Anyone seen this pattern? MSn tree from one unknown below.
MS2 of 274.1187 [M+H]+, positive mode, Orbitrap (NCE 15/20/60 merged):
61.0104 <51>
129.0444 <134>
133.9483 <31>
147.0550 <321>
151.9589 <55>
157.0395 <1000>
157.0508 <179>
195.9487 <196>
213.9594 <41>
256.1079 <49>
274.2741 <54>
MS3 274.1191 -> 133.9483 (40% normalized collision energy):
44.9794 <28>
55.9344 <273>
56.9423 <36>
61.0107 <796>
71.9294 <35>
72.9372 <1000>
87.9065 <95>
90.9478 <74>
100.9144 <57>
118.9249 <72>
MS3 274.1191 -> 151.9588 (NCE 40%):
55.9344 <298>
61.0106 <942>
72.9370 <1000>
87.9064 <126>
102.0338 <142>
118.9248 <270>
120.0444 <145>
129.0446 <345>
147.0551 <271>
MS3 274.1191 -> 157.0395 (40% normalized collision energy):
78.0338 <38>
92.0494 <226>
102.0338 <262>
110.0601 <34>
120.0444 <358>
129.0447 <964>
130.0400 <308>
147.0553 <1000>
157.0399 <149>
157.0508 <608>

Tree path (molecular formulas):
C14H16N3O3+ -(C5H11NO2)-> C9H5N2O+
{"formula": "C14H15N3O3", "smiles": "O=C(O)CCCCNC(=O)c1ccc2nccnc2c1"}
